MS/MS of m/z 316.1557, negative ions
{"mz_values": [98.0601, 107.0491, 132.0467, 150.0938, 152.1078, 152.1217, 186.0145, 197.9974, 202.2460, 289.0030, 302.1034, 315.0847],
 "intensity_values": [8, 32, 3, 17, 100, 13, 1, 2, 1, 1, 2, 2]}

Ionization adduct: [M-H]-. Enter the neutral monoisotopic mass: 317.1627. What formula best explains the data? C18H23NO4. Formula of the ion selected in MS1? C18H22NO4-. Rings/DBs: 8. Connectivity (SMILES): CN(Cc1ccc(OCC(=O)O)cc1)C(=O)C1CCC=CCC1. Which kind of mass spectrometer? Bruker timsTOF Pro 2. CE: 60 eV. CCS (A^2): 187.9.
